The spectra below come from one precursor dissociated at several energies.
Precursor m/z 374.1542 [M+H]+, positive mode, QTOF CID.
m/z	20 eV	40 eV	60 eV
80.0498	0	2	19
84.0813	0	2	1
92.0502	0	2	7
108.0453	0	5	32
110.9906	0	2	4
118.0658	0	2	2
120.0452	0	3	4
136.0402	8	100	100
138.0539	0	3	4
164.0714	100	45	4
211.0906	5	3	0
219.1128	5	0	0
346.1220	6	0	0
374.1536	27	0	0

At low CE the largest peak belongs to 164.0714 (C9H10NO2+); by high CE, 136.0402 (C7H6NO2+) is largest.
Fragmentation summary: 164.0714 C9H10NO2+; 136.0402 C7H6NO2+; 108.0453 C6H6NO+; 80.0498 C5H6N+
Formula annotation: C19H23N3O3S
Tentative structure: CCOc1nc(C)ccc1C(=O)N1CCC(NC(=O)c2ccsc2)CC1
Chemical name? N-[1-(2-ethoxy-6-methylpyridine-3-carbonyl)piperidin-4-yl]thiophene-3-carboxamide
